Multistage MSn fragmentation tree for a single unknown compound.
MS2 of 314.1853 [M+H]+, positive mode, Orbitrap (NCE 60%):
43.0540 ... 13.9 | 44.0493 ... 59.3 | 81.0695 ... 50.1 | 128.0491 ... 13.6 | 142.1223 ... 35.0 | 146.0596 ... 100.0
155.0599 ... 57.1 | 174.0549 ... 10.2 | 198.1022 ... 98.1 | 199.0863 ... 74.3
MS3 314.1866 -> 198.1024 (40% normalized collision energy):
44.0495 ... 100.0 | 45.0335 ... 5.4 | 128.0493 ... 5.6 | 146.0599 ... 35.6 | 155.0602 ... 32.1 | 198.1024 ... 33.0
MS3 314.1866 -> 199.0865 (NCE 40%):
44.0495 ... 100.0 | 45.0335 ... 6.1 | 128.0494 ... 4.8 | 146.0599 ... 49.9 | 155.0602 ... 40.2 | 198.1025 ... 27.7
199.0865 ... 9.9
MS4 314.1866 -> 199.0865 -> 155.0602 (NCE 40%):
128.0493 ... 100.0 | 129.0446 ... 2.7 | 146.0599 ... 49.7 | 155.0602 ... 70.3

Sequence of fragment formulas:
C18H24N3O2+ -(C6H12O2)-> C12H12N3+
C18H24N3O2+ -(C6H13NO)-> C12H11N2O+ -(C2H4O)-> C10H7N2+
Provide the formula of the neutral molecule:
C18H23N3O2
Resolved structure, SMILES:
C(CNC(=O)c1ccc2ccccc2n1)NC(=O)CCC(C)C
